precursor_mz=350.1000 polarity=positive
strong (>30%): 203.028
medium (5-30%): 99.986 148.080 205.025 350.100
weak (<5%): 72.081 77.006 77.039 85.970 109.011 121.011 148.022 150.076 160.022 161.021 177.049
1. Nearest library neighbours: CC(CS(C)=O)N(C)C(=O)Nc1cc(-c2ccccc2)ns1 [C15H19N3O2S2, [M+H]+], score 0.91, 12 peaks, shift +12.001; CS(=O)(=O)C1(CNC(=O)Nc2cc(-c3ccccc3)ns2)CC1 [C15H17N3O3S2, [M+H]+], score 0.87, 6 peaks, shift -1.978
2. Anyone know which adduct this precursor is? [M+H]+
3. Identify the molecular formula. C16H19N3O2S2
4. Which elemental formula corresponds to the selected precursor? C16H20N3O2S2+
5. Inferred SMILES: CC1(C)CN(C(=O)Nc2cc(-c3ccccc3)ns2)CCS1=O
6. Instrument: Bruker timsTOF Pro 2
7. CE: 20/40/60 eV combined
8. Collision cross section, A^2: 184.9
